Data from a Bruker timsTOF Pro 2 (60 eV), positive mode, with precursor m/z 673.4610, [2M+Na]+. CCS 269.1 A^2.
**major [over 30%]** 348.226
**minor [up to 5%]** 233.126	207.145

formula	C17H31N3O3
fragments	348.226 C17H31N3NaO3+
smiles	CC(NC(=O)NCCNC(=O)CC1CCCCC1)C1CCCO1
